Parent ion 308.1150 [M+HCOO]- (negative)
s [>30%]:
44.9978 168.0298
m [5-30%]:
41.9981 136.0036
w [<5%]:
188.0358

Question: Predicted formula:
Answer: C11H18FNO5
Question: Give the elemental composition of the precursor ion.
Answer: C12H19FNO7-
Question: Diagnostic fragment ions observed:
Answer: 41.9981 = cyanate
Question: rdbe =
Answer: 3
Question: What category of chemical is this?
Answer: Keto acids and derivatives / Gamma-keto acids and derivatives
Question: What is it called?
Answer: Boc-D-FMK
Question: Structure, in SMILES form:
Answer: COC(=O)CC(NC(=O)OC(C)(C)C)C(=O)CF
Question: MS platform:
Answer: Orbitrap ID-X
Question: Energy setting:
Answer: 20% (normalized)
